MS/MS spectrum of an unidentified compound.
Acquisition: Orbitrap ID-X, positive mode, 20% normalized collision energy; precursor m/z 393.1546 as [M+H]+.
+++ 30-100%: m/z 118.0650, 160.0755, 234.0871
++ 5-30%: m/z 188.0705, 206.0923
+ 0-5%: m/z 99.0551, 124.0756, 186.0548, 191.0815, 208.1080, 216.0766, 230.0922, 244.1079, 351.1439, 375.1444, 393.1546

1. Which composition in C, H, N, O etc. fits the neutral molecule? C21H20N4O4
2. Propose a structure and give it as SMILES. COc1ccccc1NC(=O)Cc1noc(C2Cc3ccccc3N2C(C)=O)n1
